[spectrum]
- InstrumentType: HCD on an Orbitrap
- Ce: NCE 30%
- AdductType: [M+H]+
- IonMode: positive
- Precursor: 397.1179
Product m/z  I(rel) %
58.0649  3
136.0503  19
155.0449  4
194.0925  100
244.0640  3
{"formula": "C19H17ClN6O2", "smiles": "CC(=O)c1cc(C(=O)NC(C)Cn2ccc(-c3ccc(C#N)c(Cl)c3)n2)[nH]n1"}
